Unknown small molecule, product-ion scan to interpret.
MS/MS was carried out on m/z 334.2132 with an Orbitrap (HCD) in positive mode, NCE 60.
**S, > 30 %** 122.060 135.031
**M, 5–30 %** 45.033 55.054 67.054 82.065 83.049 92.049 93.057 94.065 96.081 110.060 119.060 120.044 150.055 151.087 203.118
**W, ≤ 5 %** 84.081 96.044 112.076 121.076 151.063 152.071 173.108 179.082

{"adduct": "[M+H]+", "formula": "C18H27N3O3", "smiles": "COC(=O)C(c1cccnc1)N1CCC(CO)(NCC2CC2)CC1"}
